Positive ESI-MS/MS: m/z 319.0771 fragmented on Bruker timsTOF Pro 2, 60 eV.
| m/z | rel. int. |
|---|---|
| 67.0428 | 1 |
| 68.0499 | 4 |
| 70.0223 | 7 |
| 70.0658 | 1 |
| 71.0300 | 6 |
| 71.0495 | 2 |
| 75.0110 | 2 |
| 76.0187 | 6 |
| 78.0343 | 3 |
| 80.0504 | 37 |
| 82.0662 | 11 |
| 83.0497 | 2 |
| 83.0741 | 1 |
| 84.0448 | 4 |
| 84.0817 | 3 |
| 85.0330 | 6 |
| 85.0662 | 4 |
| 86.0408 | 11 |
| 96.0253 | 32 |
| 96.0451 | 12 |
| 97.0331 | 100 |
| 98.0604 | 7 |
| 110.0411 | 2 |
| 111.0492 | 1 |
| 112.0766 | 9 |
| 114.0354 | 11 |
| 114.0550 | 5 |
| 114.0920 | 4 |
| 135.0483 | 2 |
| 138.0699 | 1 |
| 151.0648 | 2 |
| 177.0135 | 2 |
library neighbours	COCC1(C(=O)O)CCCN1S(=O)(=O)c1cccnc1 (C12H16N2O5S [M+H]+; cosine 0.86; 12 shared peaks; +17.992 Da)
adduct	[M+H]+
formula	C12H15FN2O5S
fragments	112.0766 C6H10NO+; 96.0253 C5H3FN+; 82.0662 C5H8N+
name	1-[(5-fluoropyridin-3-yl)sulfonyl]-2-(methoxymethyl)pyrrolidine-2-carboxylic acid
smiles	COCC1(C(=O)O)CCCN1S(=O)(=O)c1cncc(F)c1
